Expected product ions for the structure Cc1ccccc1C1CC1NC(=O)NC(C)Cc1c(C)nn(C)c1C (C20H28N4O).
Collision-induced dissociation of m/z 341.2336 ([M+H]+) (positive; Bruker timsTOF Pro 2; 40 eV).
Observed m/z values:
Major: m/z 151.124
Moderate: m/z 105.070, 123.092, 131.086, 148.113, 194.130
Minor: m/z 91.055, 95.073, 109.076, 111.092, 136.100, 168.150
Ion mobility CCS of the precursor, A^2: 185.4
